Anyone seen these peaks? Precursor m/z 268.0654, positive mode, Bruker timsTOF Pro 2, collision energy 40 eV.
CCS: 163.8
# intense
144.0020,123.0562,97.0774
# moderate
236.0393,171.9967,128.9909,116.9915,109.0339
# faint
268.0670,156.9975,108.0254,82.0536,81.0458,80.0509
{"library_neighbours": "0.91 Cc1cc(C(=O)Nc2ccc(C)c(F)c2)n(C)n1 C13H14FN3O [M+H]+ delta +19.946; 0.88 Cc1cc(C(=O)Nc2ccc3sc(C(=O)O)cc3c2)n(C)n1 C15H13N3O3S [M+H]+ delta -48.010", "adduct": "[M+H]+", "candidate_formulas": "C12H11ClFN3O (+2.5 ppm), C5H13F3N3O4P (-5.4 ppm), C15H10ClN3 (+6.7 ppm), C7H14ClN5O2S (+9.2 ppm); 26 CHNOPSFCl formulas within 10 ppm", "formula": "C12H11ClFN3O", "precursor_ion": "C12H12ClFN3O+", "fragments": "236.0393 C11H8ClFN3+; 144.0020 C6H4ClFN+; 123.0562 C6H7N2O+; 109.0339 C6H4FN+; 97.0774 C5H9N2+", "smiles": "Cc1cc(C(=O)Nc2ccc(F)c(Cl)c2)n(C)n1"}
